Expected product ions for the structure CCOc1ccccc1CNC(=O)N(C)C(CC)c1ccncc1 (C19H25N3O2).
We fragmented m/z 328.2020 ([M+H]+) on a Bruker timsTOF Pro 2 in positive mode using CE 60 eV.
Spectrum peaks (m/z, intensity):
80.0496 = 69 C5H6N+
91.0543 = 100 C7H7+
93.0578 = 25 C6H7N+
105.0459 = 14
106.0653 = 23 C7H8N+
107.0497 = 19 C7H7O+
107.0611 = 68 C6H7N2+
108.0813 = 41 C7H10N+
120.0784 = 19
121.0767 = 22 C7H9N2+
122.0604 = 23 C7H8NO+
149.1081 = 34 C9H13N2+
Collision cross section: 180.9
